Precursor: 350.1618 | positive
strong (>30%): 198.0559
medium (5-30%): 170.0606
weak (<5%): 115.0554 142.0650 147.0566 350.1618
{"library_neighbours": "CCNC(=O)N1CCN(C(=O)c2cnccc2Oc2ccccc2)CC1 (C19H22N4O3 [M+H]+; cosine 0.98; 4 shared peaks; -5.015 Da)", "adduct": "[M+H]+", "neutral_mass": "349.1539", "formula": "C19H19N5O2", "fragments": "198.0559 C12H8NO2+, 170.0606 C11H8NO+", "groups": "amide, benzene ring, pyridine", "smiles": "CCc1nnc2n1CCN(C(=O)c1cccnc1Oc1ccccc1)C2", "name": "3-{3-ethyl-5H,6H,7H,8H-[1,2,4]triazolo[4,3-a]pyrazine-7-carbonyl}-2-phenoxypyridine", "instrument": "Bruker timsTOF Pro 2", "collision_energy": "40 eV", "ccs": "176.2"}
